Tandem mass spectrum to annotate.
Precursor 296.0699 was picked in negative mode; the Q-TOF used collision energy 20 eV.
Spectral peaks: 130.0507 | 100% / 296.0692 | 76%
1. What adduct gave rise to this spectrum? [M-H]-
2. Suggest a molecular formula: C14H16ClNO4
3. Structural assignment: C(Cc1ccccc1Cl)C(=O)N1CCOC(C(=O)O)C1
4. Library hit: 4-[3-(2-chlorophenyl)propanoyl]morpholine-2-carboxylic acid
